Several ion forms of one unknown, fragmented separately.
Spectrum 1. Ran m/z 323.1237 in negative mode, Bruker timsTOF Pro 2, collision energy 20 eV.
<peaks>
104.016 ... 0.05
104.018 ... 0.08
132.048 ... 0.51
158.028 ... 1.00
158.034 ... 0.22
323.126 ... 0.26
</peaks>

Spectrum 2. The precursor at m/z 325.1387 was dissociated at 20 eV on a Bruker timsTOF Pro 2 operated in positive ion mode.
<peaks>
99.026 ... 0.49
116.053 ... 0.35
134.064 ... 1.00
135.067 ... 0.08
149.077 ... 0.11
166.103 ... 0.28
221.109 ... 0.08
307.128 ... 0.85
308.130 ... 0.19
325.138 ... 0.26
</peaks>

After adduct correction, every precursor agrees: 324.1310 from 323.1237 as [M-H]-; 324.1314 from 325.1387 as [M+H]+.
Question: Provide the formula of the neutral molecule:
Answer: C16H21FN2O2S
Question: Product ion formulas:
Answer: from the [M+H]+ precursor, 307.128 C16H20FN2OS+, 166.103 C10H13FN+, 134.064 C5H12NOS+, 116.053 C5H10NS+, 99.026 C5H7S+
Question: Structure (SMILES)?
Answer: O=C(NCC1(O)CCSC1)NCC1(c2ccccc2F)CC1
